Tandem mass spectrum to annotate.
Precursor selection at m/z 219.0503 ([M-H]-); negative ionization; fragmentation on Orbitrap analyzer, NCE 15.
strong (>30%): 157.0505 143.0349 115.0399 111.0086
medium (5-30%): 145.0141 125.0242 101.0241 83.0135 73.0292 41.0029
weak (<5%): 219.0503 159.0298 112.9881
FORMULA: C8H12O7
GROUPS: carboxylic acid, ester, alcohol, methoxy
SMILES: COC(=O)CC(O)(CC(=O)O)C(=O)OC
NAME: dimethyl
